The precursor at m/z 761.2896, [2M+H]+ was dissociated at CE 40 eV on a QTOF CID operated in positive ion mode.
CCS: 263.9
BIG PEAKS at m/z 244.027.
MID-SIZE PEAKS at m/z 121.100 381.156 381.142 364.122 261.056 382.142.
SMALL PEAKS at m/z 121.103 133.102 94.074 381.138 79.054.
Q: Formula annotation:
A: C18H24N2O5S
Q: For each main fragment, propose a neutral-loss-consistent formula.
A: 364.122 C18H22NO5S+, 244.027 C9H10NO5S+, 121.100 C9H13+, 79.054 C6H7+
Q: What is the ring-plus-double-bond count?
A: 8
Q: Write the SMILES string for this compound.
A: COc1ccc(S(N)(=O)=O)c(OC)c1C(=O)N1CC2(CCC2)C1C1CC1
Q: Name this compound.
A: 3-{1-cyclopropyl-2-azaspiro[3.3]heptane-2-carbonyl}-2,4-dimethoxybenzene-1-sulfonamide
